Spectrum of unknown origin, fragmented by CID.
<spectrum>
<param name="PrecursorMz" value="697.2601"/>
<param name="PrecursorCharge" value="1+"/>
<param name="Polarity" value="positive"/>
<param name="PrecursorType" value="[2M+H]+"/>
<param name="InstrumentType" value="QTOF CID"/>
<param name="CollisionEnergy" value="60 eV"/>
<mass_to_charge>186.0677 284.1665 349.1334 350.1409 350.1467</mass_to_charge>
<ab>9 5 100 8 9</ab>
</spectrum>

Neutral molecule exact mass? 348.1256
Elemental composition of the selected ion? C32H41N8O6S2+
Major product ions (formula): 186.0677 C10H8N3O+
Label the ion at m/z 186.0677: C10H8N3O+
What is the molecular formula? C16H20N4O3S
In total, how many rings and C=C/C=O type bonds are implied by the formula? 9
What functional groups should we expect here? amide; sulfone; benzene ring
What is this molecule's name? 7-methyl-4-[5-methyl-2-(4H-1,2,4-triazol-4-yl)benzoyl]-1lambda6,4-thiazepane-1,1-dione
Identify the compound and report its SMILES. Cc1ccc(-n2cnnc2)c(C(=O)N2CCC(C)S(=O)(=O)CC2)c1
